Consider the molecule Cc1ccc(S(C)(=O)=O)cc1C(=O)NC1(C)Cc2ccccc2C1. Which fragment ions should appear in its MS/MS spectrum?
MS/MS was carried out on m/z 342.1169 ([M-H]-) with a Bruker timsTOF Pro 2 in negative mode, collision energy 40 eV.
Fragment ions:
(78.987 100.0) "CH3O2S-"
(169.033 78.2) "C8H9O2S-"
(106.043 17.0)
(154.009 11.4) "C7H6O2S-"
(194.028 6.1) "C9H8NO2S-"
(130.067 5.0) "C9H8N-"
(63.964 3.6) "O2S-"
(342.117 3.4) "C19H20NO3S-"
(212.040 3.4) "C9H10NO3S-"
(236.039 3.3) "C11H10NO3S-"
(179.005 2.7) "C8H5NO2S-"
(157.054 2.5) "C10H7NO-"
